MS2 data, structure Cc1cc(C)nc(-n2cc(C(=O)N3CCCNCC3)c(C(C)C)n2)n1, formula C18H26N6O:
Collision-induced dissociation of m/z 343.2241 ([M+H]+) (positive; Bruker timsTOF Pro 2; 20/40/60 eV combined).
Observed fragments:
S, above 30% of base peak: m/z 243.125 [C13H15N4O+]
M, 5-30%: m/z 107.061 [C6H7N2+] 215.130 [C12H15N4+] 343.225 [C18H27N6O+]
W, below 5%: m/z 172.101 175.100 [C9H11N4+] 225.115 [C13H13N4+]
